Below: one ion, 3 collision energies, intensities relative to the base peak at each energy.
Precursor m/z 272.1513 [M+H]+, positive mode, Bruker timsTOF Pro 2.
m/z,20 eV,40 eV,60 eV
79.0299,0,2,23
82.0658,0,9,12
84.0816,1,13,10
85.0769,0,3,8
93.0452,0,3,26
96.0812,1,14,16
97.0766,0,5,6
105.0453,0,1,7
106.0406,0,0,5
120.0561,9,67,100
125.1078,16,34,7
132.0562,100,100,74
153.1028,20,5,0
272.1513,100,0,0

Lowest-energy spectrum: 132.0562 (C7H6N3+) on top. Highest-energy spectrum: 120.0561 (C6H6N3+) on top.
Exercise: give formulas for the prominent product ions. 153.1028 C8H13N2O+; 132.0562 C7H6N3+; 125.1078 C7H13N2+; 120.0561 C6H6N3+; 96.0812 C6H10N+; 93.0452 C5H5N2+; 84.0816 C5H10N+; 82.0658 C5H8N+. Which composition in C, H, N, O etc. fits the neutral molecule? C14H17N5O. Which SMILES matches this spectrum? O=C1CN(Cc2cnc3cnccn23)CCN1C1CC1.
